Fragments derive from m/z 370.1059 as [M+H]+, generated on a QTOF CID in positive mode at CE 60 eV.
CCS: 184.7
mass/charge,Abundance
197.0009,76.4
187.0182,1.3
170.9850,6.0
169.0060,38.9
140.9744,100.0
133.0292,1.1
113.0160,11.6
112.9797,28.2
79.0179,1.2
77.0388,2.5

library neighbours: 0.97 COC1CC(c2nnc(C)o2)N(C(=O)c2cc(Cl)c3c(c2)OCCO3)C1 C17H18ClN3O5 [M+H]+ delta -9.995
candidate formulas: C17H20ClNO6 (+1.9 ppm), C13H24ClF4NS2 (+3.1 ppm), C8H19ClF3N7O2S (+6.7 ppm), C19H13F6N (+9.2 ppm), C9H21ClFN3O9 (+9.7 ppm); 123 CHNOPSFCl formulas within 10 ppm
formula: C17H20ClNO6
fragments: 197.0009 C9H6ClO3+; 169.0060 C8H6ClO2+; 140.9744 C6H2ClO2+
diagnostic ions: 77.0388 = phenyl
smiles: O=C(O)CCN(C(=O)c1cc(Cl)c2c(c1)OCCO2)C1CCOCC1
